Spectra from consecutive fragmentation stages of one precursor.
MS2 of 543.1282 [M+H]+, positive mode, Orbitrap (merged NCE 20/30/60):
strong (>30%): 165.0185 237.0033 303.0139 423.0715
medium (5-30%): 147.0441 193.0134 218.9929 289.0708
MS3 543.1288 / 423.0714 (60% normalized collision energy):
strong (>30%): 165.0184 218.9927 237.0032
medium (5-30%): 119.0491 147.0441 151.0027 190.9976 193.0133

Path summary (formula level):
C30H23O10+, minus C8H8O gives C22H15O9+
formula	C30H22O10
class	Flavonoids / Biflavonoids and polyflavonoids
name	Rhusflavone
smiles	O=C1CC(c2ccc(O)cc2)Oc2cc(O)c(-c3c(O)cc(O)c4c3OC(c3ccc(O)cc3)CC4=O)c(O)c21
